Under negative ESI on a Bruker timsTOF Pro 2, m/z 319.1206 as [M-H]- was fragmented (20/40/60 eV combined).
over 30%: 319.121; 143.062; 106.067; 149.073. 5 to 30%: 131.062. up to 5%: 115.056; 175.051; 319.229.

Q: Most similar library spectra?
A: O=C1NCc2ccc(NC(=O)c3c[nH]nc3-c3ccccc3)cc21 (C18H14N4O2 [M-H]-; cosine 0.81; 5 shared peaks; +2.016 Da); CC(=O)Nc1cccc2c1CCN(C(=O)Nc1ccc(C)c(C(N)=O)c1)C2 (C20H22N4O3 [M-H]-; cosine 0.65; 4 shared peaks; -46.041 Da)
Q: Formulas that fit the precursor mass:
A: C11H16N10S (-0.4 ppm), C12H22Cl2N6 (-1.3 ppm), C18H16N4O2 (+1.7 ppm), C16H21N2O3P (-3.4 ppm); 52 CHNOPSFCl formulas within 10 ppm
Q: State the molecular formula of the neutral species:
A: C18H16N4O2
Q: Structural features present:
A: amide; benzene ring; pyrazole
Q: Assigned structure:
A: n1[nH]cc(C(=O)Nc2ccc(C(N)=O)c(C)c2)c1-c1ccccc1
Q: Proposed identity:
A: N-(4-carbamoyl-3-methylphenyl)-3-phenyl-1H-pyrazole-4-carboxamide
